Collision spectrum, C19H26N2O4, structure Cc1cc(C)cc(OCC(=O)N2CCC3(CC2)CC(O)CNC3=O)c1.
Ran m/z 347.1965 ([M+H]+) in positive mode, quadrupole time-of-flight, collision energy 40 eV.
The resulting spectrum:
105.071 362 C8H9+ | 120.081 274 C8H10N+ | 128.071 506 C6H10NO2+ | 135.081 382 C9H11O+ | 137.108 379 C8H13N2+ | 183.113 571 C9H15N2O2+ | 185.129 395 C9H17N2O2+ | 197.129 999 C10H17N2O2+
Collision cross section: 190.2
